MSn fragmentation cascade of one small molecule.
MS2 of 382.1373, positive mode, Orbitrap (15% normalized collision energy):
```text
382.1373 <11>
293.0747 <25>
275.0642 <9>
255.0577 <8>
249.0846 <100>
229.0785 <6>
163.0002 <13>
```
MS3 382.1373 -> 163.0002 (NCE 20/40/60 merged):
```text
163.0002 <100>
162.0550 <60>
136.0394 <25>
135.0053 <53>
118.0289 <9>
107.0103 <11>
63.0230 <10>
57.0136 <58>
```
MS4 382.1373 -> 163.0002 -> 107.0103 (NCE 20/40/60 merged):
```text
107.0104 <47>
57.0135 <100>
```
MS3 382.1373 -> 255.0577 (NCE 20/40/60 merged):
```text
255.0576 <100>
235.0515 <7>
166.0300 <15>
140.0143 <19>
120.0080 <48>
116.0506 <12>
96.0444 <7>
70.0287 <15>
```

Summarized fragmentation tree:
C18H19F3N3O3+ -(C12H17N3O)-> C6H2F3O2+ -(C2O2)-> C4H2F3+
C18H19F3N3O3+ -(C7H10FN)-> C11H9F2N2O3+
{"adduct": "[M+H]+", "formula": "C18H18F3N3O3", "smiles": "Cc1ccc(NC(=O)N2CCN(C(=O)c3ccoc3C(F)(F)F)CC2)cc1"}
